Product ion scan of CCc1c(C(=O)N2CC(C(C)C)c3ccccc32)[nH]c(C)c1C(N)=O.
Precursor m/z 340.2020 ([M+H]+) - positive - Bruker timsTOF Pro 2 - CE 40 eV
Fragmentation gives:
strong (>30%): 106.0655 [C7H8N+] 162.0556 [C9H8NO2+] 162.1283 [C11H16N+]
medium (5-30%): 120.0812 [C8H10N+] 132.0448 [C8H6NO+] 134.0604 [C8H8NO+] 146.0971 [C10H12N+] 179.0823 [C9H11N2O2+]
weak (<5%): 108.0815 [C7H10N+] 118.0656 [C8H8N+] 136.0761 [C8H10NO+] 160.1127 [C11H14N+]
